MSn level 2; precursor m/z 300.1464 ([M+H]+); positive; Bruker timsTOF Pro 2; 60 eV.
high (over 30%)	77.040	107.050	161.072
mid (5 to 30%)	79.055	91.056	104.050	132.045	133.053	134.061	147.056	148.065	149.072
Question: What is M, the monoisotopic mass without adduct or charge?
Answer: 299.1382
Question: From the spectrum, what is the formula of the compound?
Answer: C15H17N5O2
Question: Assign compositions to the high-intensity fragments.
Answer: 161.072 C9H9N2O+, 133.053 C6H5N4+, 77.040 C6H5+
Question: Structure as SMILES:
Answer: C1CN(c2nc3cc(C)ccc3o2)CCC1c1nc(=O)[nH][nH]1
